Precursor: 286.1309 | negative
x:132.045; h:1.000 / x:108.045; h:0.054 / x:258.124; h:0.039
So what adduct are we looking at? [M-H]-. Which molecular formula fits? C14H17N5O2. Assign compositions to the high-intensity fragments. 258.124 C14H16N3O2-; 108.045 C6H6NO-. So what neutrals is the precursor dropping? N2 (nitrogen) to 258.124. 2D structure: O=C(Nc1ccccc1O)c1cn(C2CCNCC2)nn1. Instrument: Orbitrap ID-X. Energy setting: 20% (normalized).
